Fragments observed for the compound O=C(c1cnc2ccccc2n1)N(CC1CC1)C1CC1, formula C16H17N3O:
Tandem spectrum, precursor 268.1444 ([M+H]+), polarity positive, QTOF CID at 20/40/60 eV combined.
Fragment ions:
102.0346:417 110.0974:122[C7H12N+] 129.0455:999[C8H5N2+] 131.0609:433[C8H7N2+] 145.0761:75 157.0400:168[C9H5N2O+] 169.0763:187 171.0922:242 186.0669:278[C10H8N3O+] 196.0875:245[C12H10N3+] 214.0979:414[C12H12N3O+] 240.1135:93[C14H14N3O+] 240.1496:79[C15H18N3+] 268.1448:585[C16H18N3O+]
